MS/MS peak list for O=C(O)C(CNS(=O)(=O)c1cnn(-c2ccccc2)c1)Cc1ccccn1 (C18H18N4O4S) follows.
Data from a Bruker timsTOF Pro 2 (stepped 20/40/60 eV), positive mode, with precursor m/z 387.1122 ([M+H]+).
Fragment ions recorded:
106.0661	147
117.0583	119
118.0660	270
134.0609	668
146.0609	738
164.0719	223
369.1032	202
387.1130	999
CCS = 190.7
